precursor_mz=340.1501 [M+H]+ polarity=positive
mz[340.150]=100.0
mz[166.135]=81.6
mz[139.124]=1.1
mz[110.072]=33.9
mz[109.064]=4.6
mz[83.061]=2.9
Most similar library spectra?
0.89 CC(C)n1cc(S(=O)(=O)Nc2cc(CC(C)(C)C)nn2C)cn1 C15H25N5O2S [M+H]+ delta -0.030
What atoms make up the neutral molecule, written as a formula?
C16H22FN3O2S
Calculated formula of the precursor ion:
C16H23FN3O2S+
Which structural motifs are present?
sulfonamide; benzene ring; pyrazole; aryl fluoride
Enter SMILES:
Cc1cc(F)cc(S(=O)(=O)Nc2cc(CC(C)(C)C)nn2C)c1
What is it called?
N-[3-(2,2-dimethylpropyl)-1-methyl-1H-pyrazol-5-yl]-3-fluoro-5-methylbenzene-1-sulfonamide
Which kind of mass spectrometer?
Bruker timsTOF Pro 2
CE:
20/40/60 eV combined
CCS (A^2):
179.8
